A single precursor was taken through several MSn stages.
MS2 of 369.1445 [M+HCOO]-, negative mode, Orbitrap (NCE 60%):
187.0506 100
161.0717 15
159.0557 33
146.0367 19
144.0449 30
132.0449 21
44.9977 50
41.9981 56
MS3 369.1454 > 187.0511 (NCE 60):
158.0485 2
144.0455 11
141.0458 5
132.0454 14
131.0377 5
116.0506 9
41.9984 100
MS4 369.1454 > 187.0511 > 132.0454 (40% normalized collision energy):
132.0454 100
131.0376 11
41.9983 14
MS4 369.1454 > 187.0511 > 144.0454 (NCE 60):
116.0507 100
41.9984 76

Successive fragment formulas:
C20H21N2O5- -(C10H14O3)-> C10H7N2O2- -(C2HNO)-> C8H6NO-
C20H21N2O5- -(C10H14O3)-> C10H7N2O2- -(CHNO)-> C9H6NO-
What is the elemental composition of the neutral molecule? C19H20N2O3
Output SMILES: c1cc(CC(=O)Nc2cccc3c2CCNC3=O)cc(OC)c1C
Annotated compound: 2-(3-methoxy-4-methylphenyl)-N-(1-oxo-1,2,3,4-tetrahydroisoquinolin-5-yl)acetamide
